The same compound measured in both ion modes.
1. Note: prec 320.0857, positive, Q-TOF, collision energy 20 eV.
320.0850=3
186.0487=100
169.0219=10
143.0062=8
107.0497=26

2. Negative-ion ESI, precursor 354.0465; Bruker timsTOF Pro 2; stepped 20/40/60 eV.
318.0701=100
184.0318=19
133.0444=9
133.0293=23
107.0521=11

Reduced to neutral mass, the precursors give 319.0784 from 320.0857 as [M+H]+; 319.0771 from 354.0465 as [M+Cl]-.
- Give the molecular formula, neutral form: C17H15ClFNO2
- Main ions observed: from the [M+Cl]- precursor, 318.0701 C17H14ClFNO2-; 133.0444 C9H6F-; 133.0293 C8H5O2-
- Inferred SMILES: O=C(Cc1ccccc1O)NC1CC1c1ccc(Cl)c(F)c1
